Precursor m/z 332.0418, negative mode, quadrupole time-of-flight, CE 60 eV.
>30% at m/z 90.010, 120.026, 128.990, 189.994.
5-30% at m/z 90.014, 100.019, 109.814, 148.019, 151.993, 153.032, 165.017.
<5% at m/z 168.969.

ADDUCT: [M-H]-
NEUTRAL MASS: 333.0480
FORMULA: C16H10ClF2N3O
GROUPS: amide, benzene ring, pyrazole, aryl fluoride, aryl chloride
SMILES: O=C(Nc1cnn(-c2ccccc2F)c1)c1cc(Cl)ccc1F
